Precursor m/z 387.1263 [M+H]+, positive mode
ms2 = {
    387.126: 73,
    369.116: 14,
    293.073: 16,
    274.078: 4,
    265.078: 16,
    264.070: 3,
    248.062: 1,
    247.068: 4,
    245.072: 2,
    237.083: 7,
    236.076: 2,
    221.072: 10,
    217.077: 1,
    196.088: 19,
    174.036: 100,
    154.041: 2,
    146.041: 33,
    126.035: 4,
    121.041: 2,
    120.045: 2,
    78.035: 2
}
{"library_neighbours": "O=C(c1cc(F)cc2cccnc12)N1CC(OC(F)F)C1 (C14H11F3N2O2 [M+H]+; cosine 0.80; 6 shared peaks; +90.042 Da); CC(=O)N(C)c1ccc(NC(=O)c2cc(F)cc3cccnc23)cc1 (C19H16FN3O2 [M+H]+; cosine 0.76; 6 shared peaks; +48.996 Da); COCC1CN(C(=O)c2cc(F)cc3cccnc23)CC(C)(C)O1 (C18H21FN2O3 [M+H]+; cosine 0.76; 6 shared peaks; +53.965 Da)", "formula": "C22H15FN4O2", "fragments": "369.116 C22H14FN4O+; 293.073 C17H10FN2O2+; 265.078 C16H10FN2O+; 264.070 C16H9FN2O+; 247.068 C16H8FN2+; 237.083 C15H10FN2+; 174.036 C10H5FNO+; 146.041 C9H5FN+", "smiles": "O=C(Nc1ccccn1)c1cccc(NC(=O)c2cc(F)cc3cccnc23)c1", "name": "6-fluoro-N-{3-[(pyridin-2-yl)carbamoyl]phenyl}quinoline-8-carboxamide", "instrument": "Bruker timsTOF Pro 2", "collision_energy": "stepped 20/40/60 eV", "ccs": "194.9"}
